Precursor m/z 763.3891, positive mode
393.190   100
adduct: [2M+Na]+
formula: C20H26N4O3
fragments: 393.190 C20H26N4NaO3+
instrument: Bruker timsTOF Pro 2
collision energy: 20/40/60 eV combined
ccs: 269.1
